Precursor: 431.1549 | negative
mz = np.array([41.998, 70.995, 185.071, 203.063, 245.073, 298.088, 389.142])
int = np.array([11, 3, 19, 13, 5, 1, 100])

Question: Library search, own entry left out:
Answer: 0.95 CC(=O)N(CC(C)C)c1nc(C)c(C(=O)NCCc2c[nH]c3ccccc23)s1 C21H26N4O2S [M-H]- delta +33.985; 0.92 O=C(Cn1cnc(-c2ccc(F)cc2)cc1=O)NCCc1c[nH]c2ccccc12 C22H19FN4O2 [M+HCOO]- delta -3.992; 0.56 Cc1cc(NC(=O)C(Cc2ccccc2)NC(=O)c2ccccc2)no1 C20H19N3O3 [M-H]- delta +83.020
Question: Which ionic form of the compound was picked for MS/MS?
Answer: [M-H]-
Question: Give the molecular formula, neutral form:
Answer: C24H24N4O2S
Question: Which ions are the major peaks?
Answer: 41.998 CNO-
Question: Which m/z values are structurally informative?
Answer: 41.998 = cyanate
Question: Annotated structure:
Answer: N(Cc1ccccc1)(C(C)=O)c1nc(C)c(C(=O)NCCc2c[nH]c3ccccc23)s1
Question: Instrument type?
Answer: Orbitrap ID-X
Question: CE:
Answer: NCE 20%
